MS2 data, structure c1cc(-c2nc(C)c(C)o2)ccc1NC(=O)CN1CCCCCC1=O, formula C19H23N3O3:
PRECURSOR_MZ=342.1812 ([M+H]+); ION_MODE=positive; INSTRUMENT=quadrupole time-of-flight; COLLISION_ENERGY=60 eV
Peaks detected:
69.0700 3 C5H9+
70.0652 2 C4H8N+
79.0542 2 C6H7+
81.0703 5 C6H9+
92.0494 6 C6H6N+
98.0966 100 C6H12N+
119.0607 11 C7H7N2+
120.0446 12 C7H6NO+
126.0918 17 C7H12NO+
146.0846 2 C9H10N2+
189.1026 15 C11H13N2O+
Collision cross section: 192.2
